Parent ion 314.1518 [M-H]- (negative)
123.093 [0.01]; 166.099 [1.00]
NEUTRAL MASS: 315.1583
CANDIDATE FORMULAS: C10H27ClN5O2P (0.0 ppm), C17H21N3O3 (+2.5 ppm), C15H26NO4P (-2.8 ppm), C10H18FN9O2 (+7.4 ppm); 33 CHNOPSFCl formulas within 10 ppm
FORMULA: C17H21N3O3
SMILES: CCn1nc(C)c(C(=O)NCC(C(=O)O)c2ccccc2)c1C
NAME: 3-[(1-ethyl-3,5-dimethyl-1H-pyrazol-4-yl)formamido]-2-phenylpropanoic acid
INSTRUMENT: Bruker timsTOF Pro 2
COLLISION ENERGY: 20/40/60 eV combined
CCS: 192.6
